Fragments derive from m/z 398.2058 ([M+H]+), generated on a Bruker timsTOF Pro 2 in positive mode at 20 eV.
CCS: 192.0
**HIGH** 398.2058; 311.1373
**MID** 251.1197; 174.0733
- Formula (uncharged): C20H26F3N3O2
- What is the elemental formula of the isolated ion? C20H27F3N3O2+
- Annotate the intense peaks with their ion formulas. 311.1373 C16H18F3N2O+, 251.1197 C13H16FN2O2+
- Structural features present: tertiary amine, urea, benzene ring, piperidine, morpholine, aryl fluoride
- Write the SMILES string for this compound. O=C(NCC(c1ccccc1F)N1CCOCC1)N1CCC2(CC1)CC2(F)F
